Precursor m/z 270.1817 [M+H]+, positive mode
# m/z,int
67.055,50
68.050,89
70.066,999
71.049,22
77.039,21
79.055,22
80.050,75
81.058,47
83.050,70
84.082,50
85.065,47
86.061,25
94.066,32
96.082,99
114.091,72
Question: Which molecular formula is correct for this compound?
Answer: C13H23N3O3
Question: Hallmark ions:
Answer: 70.066 = pyrrolinium (proline/pyrrolidine immonium)
Question: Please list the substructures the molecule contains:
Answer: amide, secondary amine, pyrrolidine
Question: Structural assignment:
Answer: CNC(=O)C1CCCN1C(=O)CNCC1CCCO1
Question: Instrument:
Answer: Bruker timsTOF Pro 2
Question: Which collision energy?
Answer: 60 eV
Question: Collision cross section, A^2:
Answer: 165.4
